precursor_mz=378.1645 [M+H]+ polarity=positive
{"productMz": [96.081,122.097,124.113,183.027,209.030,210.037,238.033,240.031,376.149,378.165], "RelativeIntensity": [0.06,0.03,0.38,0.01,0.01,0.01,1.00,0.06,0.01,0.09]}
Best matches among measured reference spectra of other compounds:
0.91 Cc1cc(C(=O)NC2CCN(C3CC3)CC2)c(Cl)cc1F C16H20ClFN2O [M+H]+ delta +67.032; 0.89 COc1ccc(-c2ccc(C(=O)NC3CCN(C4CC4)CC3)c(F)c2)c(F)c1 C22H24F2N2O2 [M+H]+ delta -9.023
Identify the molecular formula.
C22H23N3OS
Which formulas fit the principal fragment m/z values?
238.033 C14H8NOS+, 124.113 C8H14N+, 122.097 C8H12N+, 96.081 C6H10N+
How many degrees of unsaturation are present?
13
Does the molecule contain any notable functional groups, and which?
amide; tertiary amine; nitrile; benzene ring; piperidine; pyrrolidine
Tentative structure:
N#Cc1ccccc1Sc1ccccc1C(=O)NC1CCN2CCCCC12
Name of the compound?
2-[(2-cyanophenyl)sulfanyl]-N-(octahydroindolizin-1-yl)benzamide
Instrument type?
Bruker timsTOF Pro 2
CE:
40 eV
Collision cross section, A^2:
188.2
